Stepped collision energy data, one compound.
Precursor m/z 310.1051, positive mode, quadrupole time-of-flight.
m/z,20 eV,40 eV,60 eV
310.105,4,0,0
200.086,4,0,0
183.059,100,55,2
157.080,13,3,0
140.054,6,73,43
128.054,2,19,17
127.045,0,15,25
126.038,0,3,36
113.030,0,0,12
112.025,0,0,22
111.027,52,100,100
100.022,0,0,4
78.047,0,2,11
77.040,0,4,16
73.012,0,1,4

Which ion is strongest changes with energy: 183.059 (C8H11N2OS+) at the low end, 111.027 (C6H7S+) at the high end.
Adduct	[M+H]+
Fragments	183.059 C8H11N2OS+; 157.080 C7H13N2S+; 140.054 C7H10NS+; 128.054 C6H10NS+; 127.045 C6H9NS+; 126.038 C6H8NS+; 113.030 C5H7NS+; 111.027 C6H7S+
Formula	C14H19N3OS2
Smiles	Cc1csc(C(C)CNC(=O)NCc2ccc(C)s2)n1
